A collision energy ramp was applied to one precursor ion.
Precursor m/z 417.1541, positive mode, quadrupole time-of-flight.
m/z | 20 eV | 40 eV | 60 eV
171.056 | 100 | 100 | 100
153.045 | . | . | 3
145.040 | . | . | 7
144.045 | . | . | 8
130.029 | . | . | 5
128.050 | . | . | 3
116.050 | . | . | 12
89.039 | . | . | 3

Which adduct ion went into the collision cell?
[M+H]+
What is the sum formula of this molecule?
C21H19F3N4O2
Deduced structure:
CN(Cc1ccc(C(=O)NCC(F)(F)F)cc1)C(=O)c1ccccc1-n1cccn1
